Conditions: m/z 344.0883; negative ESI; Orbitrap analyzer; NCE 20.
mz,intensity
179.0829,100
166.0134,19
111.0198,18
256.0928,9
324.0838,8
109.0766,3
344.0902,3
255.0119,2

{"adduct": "[M-H]-", "neutral_mass": "345.0947", "formula": "C17H16FN3O2S", "smiles": "N#Cc1ccc(F)c(CSc2nc(O)cc(=O)n2C2CCCC2)c1"}
